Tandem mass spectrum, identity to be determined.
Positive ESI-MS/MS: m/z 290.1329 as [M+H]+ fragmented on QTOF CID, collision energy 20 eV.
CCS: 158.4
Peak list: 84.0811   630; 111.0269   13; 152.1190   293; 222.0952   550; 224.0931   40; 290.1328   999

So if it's [M+H]+, the molecule itself is 290.1329 - 1.0073 = 289.1256 Da.
Taking C15H19N3OS from the 26 candidates at 10 ppm (+2.6 ppm error, RDBE 8).
Main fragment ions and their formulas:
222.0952 C12H16NOS+, loss of C3H4N2
152.1190 C8H14N3+, loss of C7H6OS
84.0811 C5H10N+, loss of C10H10N2OS; tetrahydropyridinium (piperidine type)
Likely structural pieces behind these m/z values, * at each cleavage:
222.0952 *C1CCCN(C(=O)CCc2ccsc2)C1
152.1190 *N1CCCC(n2cccn2)C1
84.0811 *C1CCCN(*)C1
Candidate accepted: O=C(CCc1ccsc1)N1CCCC(n2cccn2)C1, C15H19N3OS.
Stereochemistry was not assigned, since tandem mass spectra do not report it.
